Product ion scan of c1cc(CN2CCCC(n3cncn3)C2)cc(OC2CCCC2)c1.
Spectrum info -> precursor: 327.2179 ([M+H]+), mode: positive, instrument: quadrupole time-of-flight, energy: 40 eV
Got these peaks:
strong (>30%): 107.0497 [C7H7O+]
medium (5-30%): 77.0393 [C6H5+] 84.0815 [C5H10N+] 175.1124 [C12H15O+]
weak (<5%): 79.0551 [C6H7+]
Ion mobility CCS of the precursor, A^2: 189.8
